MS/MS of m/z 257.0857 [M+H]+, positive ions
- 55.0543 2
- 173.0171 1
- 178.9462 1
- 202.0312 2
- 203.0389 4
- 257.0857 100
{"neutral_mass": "256.0783", "candidate_formulas": "C13H12N4S (+0.6 ppm), C11H14FN2O2P (+2.9 ppm), C10H13FN4OS (-3.9 ppm); 13 CHNOPSFCl formulas within 5 ppm", "formula": "C13H12N4S", "precursor_ion": "C13H13N4S+", "rdbe": "10", "class": "Indoles and derivatives / Indoles", "smiles": "C=C(C)CSc1nnc2c(n1)[nH]c1ccccc12", "name": "Rbin-1", "instrument": "Orbitrap ID-X", "collision_energy": "20% (normalized)"}
